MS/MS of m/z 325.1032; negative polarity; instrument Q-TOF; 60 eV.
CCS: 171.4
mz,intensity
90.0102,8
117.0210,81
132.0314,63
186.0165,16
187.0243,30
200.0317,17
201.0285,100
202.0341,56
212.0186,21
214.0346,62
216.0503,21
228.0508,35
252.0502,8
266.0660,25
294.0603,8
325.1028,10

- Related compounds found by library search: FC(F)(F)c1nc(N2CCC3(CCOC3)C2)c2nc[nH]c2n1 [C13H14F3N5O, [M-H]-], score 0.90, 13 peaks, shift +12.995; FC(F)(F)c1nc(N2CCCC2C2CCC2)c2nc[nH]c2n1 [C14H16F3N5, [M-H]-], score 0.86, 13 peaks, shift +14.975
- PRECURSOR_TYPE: [M-H]-
- Formula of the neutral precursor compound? C13H13F3N6O
- Key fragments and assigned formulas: 228.0508 C8H5F3N5-; 214.0346 C7H3F3N5-; 202.0341 C6H3F3N5-; 132.0314 C5H2N5-; 117.0210 C5HN4-
- Top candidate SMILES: O=C1CC2(CCN(c3nc(C(F)(F)F)nc4[nH]cnc34)C2)CN1
- Proper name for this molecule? 7-[2-(trifluoromethyl)-9H-purin-6-yl]-2,7-diazaspiro[4.4]nonan-3-one
